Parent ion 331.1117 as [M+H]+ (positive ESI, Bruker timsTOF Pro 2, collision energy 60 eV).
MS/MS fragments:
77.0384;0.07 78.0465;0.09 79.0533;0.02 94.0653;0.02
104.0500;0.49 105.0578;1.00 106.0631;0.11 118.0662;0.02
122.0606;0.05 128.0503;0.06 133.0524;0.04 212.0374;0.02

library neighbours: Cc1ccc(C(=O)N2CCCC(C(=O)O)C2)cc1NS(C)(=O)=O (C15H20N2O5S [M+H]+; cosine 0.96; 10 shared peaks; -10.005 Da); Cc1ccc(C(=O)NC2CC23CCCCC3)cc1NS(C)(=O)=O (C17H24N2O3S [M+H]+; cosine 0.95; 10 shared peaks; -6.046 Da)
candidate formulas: C17H18N2O3S (+1.8 ppm), C15H23O4PS (-3.2 ppm), C10H18F3N4O3P (-7.4 ppm); 74 CHNOPSFCl formulas within 10 ppm
formula: C17H18N2O3S
diagnostic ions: 77.0384 = phenyl
groups: amide; aniline nitrogen; sulfonamide; benzene ring
smiles: S(C)(=O)(=O)Nc1cc(C(=O)N2CCc3ccccc32)ccc1C
name: N-[5-(2,3-dihydro-1H-indole-1-carbonyl)-2-methylphenyl]methanesulfonamide
